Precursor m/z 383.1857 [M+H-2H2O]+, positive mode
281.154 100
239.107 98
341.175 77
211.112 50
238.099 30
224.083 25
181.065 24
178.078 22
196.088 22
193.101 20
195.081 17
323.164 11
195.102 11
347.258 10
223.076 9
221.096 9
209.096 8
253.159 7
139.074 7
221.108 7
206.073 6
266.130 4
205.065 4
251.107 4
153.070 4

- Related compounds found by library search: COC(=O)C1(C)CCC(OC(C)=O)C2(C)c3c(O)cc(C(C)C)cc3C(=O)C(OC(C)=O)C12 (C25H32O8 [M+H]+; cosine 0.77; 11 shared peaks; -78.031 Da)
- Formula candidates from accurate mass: C16H30N6O5S (-0.7 ppm), C23H30O7 (+1.0 ppm), C22H28F2N4S (-1.7 ppm), C15H28FN8O3P (-2.5 ppm), C19H35ClF3O2P (-4.7 ppm); 63 CHNOPSFCl formulas within 5 ppm
- Formula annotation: C23H30O7
- Report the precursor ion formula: C23H27O5+
- Determine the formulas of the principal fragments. 341.175 C21H25O4+, 281.154 C19H21O2+, 239.107 C16H15O2+
- Detected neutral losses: C2H2O (ketene) to 341.175
- How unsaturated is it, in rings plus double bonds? 9
- Can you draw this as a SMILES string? COC(=O)C1(C)CCC(=O)C2(C)c3c(O)cc(C(C)C)cc3C(O)C(OC(C)=O)C12
- Which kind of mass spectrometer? Orbitrap ID-X, MSn scans merged into one pseudo-MS2
- Which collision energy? stepped or merged NCE 20/30/40/60
